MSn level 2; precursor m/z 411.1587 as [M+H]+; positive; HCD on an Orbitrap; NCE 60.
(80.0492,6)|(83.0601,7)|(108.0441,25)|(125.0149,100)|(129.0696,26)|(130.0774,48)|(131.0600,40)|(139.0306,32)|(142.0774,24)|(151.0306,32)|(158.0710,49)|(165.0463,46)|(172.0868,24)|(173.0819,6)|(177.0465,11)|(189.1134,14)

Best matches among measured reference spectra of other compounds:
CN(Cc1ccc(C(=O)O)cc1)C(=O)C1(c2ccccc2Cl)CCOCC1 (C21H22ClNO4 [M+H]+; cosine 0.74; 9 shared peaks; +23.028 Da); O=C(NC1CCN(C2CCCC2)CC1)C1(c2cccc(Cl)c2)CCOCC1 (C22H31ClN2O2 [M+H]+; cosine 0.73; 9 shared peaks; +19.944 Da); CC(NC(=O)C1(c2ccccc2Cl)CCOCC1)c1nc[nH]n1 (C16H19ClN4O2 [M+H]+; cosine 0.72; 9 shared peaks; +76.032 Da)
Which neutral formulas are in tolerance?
C22H23ClN4O2 (+1.1 ppm), C19H27Cl2F3N2 (+2.6 ppm), C21H27ClO6 (+4.4 ppm), C16H23F4N4O2P (+4.7 ppm); 87 CHNOPSFCl formulas within 5 ppm
Give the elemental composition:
C22H23ClN4O2
List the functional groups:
amide; benzene ring; pyridine; imidazole; aryl chloride
Suggested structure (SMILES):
Cc1nccn1-c1ncccc1CNC(=O)C1(c2ccccc2Cl)CCOCC1
